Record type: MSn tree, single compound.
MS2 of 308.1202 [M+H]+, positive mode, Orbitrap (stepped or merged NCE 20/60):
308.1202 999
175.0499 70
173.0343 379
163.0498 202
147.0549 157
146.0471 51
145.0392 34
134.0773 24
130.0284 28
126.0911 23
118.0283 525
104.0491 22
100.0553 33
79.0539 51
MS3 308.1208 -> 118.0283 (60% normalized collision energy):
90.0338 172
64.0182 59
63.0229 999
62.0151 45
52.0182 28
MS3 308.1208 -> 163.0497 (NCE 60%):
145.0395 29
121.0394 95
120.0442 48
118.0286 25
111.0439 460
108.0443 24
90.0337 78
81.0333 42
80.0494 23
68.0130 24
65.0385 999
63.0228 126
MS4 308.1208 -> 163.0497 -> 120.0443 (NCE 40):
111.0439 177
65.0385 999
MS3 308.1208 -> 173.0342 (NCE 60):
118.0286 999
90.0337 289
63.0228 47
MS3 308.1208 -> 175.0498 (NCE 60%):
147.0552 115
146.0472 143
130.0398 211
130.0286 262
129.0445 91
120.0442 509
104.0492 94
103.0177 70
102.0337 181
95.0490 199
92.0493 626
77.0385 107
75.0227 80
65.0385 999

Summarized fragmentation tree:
C15H16F2N3O2+ -(C6H11F2N)-> C9H5N2O2+
C15H16F2N3O2+ -(C6H9F2N)-> C9H7N2O2+
FORMULA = C15H15F2N3O2
SMILES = O=C(c1ccc2c(=O)[nH]cnc2c1)N1CCC(C(F)F)CC1
